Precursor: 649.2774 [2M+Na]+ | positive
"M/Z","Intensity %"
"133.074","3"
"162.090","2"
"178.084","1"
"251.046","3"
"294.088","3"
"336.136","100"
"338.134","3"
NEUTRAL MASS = 313.1460
FORMULA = C14H23N3O3S
SMILES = CC(C)n1ccnc1S(=O)(=O)C(C)C(=O)N1CCCCC1
INSTRUMENT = Bruker timsTOF Pro 2
COLLISION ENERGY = 20/40/60 eV combined
CCS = 245.6
